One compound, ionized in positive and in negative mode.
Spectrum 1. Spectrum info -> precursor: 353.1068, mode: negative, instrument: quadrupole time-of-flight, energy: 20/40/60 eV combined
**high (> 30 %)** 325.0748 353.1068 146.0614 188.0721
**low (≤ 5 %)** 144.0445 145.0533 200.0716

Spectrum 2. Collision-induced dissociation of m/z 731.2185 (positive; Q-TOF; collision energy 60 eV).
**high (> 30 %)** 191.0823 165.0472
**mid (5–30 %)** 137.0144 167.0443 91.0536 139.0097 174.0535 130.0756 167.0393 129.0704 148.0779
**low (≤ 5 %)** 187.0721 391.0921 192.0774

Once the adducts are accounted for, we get 354.1141 from 353.1068 as [M-H]-; 354.1146 from 731.2185 as [2M+Na]+.
Q: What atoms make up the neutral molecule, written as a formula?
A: C20H19ClN2O2
Q: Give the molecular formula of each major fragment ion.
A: from the [2M+Na]+ precursor, 191.0823 C10H11N2O2+, 165.0472 C10H10Cl+, 137.0144 C8H6Cl+, 129.0704 C10H9+, 91.0536 C7H7+
Q: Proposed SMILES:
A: O=C1CCc2cc(C(=O)NC3(c4ccc(Cl)cc4)CCC3)ccc2N1
Q: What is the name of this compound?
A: N-[1-(4-chlorophenyl)cyclobutyl]-2-oxo-1,2,3,4-tetrahydroquinoline-6-carboxamide
